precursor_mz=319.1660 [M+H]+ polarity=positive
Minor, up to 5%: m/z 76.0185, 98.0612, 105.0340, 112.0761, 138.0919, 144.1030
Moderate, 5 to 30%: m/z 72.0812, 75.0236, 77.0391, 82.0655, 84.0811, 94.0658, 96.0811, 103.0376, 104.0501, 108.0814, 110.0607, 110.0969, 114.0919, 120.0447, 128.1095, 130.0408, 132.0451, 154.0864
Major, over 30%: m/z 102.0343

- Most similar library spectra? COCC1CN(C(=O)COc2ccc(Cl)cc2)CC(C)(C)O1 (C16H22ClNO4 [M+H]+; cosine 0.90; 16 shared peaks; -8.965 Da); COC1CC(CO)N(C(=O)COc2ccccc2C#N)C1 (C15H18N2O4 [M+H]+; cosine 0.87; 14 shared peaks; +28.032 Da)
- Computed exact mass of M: 318.1580
- Formula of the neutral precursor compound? C17H22N2O4
- Top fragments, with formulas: 132.0451 C8H6NO+; 110.0607 C6H8NO+; 108.0814 C7H10N+; 104.0501 C7H6N+; 102.0343 C7H4N+; 84.0811 C5H10N+; 82.0655 C5H8N+; 77.0391 C6H5+
- Groups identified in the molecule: amide, methoxy, nitrile, benzene ring, morpholine
- Structure, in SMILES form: C(Oc1ccccc1C#N)C(=O)N1CC(COC)OC(C)(C)C1
- Which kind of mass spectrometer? Bruker timsTOF Pro 2
- Energy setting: 60 eV
- CCS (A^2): 174.1
